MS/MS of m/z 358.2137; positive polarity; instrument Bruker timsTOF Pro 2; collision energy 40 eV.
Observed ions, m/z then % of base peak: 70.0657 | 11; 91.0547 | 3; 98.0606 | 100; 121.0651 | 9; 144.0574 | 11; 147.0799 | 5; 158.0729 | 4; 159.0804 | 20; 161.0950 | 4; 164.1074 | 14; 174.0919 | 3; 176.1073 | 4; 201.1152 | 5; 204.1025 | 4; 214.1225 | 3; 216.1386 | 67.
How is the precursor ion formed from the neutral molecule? [M+H]+. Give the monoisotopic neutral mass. 357.2052. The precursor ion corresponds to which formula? C20H28N3O3+. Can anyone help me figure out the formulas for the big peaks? 216.1386 C14H18NO+; 164.1074 C10H14NO+; 159.0804 C11H11O+; 98.0606 C5H8NO+; 70.0657 C4H8N+. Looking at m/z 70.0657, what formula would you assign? C4H8N+. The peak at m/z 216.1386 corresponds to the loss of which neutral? C6H10N2O2. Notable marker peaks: 70.0657 = pyrrolinium (proline/pyrrolidine immonium). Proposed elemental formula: C20H27N3O3. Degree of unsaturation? 9. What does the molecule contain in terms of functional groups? amide; lactam; methoxy; tertiary amine; benzene ring; pyrrolidine. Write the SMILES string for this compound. N1(C)C(=O)CCC1C(=O)NC1CCN(C2CC2)C1c1cccc(OC)c1.
